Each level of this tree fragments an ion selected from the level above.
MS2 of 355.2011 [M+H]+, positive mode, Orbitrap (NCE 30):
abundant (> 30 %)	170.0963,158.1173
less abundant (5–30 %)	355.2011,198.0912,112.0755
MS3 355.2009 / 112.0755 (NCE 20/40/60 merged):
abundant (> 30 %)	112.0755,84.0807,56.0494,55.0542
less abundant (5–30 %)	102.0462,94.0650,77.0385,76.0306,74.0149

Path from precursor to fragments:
C21H27N2O3+, minus C15H17NO2 gives C6H10NO+
1. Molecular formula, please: C21H26N2O3
2. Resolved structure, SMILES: CCOC(=O)C1CCN(C(=O)Cc2cccn2-c2ccc(C)cc2)CC1
3. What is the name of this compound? ETHYL 1-{2-[1-(4-METHYLPHENYL)-1H-PYRROL-2-YL]ACETYL}PIPERIDINE-4-CARBOXYLATE
